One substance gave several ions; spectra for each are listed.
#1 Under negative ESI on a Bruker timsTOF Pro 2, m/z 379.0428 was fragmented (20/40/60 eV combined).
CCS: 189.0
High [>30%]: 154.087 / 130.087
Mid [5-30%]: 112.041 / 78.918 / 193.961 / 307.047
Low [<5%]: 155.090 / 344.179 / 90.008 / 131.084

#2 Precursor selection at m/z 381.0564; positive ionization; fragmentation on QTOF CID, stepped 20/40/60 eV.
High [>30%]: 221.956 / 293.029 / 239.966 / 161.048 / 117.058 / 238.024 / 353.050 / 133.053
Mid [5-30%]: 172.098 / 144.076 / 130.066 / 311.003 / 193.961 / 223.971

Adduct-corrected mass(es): 380.0501 from 379.0428 as [M-H]-, 380.0491 from 381.0564 as [M+H]+.
- Suggest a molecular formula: C15H17BrN4O3
- What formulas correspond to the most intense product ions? from the [M-H]- precursor, 130.087 C6H12NO2-, 112.041 C5H6NO2-, 78.918 Br-
- Predicted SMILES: CC(C)N(CCC(=O)O)C(=O)c1cn(-c2ccccc2Br)nn1
